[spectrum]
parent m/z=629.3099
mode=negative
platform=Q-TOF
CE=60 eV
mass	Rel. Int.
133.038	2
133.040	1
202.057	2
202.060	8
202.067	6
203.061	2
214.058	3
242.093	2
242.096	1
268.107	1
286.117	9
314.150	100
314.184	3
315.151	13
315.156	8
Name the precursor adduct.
[2M-H]-
Composition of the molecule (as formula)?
C17H21N3O3
Molecular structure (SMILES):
CCOC1CC(NC(=O)c2ccc3[nH]c(=O)[nH]c3c2)C12CCC2
